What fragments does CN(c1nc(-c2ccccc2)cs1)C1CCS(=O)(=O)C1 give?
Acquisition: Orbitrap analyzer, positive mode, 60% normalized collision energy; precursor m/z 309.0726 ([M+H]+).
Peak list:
[55.0540,9] = C4H7+
[91.0539,12]
[119.0157,97] = C4H7O2S+
[123.0259,6]
[135.0259,34]
[150.0368,48] = C8H8NS+
[161.0291,13] = C9H7NS+
[162.0368,81] = C9H8NS+
[176.0400,22] = C9H8N2S+
[176.0536,8]
[189.0478,10] = C10H9N2S+
[190.0557,52] = C10H10N2S+
[191.0635,100] = C10H11N2S+
[215.0637,33] = C12H11N2S+
[217.0793,22] = C12H13N2S+
